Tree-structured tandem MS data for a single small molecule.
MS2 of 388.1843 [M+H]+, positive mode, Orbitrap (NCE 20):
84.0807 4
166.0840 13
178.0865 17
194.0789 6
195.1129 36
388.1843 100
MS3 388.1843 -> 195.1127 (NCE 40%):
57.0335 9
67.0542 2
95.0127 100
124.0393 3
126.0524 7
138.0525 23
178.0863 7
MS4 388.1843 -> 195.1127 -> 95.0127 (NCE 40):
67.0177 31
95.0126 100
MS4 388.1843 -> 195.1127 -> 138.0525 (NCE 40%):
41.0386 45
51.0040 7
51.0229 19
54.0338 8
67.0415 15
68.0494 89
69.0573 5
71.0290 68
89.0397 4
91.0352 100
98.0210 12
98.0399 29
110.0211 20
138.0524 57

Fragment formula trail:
C18H25F3N3O3+ -(C8H10F3NO)-> C10H15N2O2+ -(C5H12N2)-> C5H3O2+
Deduce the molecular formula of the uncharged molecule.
C18H24F3N3O3
Inferred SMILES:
O=C(NC1CCN(C(=O)c2ccoc2)CC1)C1CCCN(CC(F)(F)F)C1
